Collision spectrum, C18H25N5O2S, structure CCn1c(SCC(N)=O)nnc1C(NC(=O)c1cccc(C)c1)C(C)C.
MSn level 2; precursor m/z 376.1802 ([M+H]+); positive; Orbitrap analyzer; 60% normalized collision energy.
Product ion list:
tall [> 30 %]:
119.049
medium [5–30 %]:
91.054 109.065 109.076 142.043 168.059 170.038 224.085
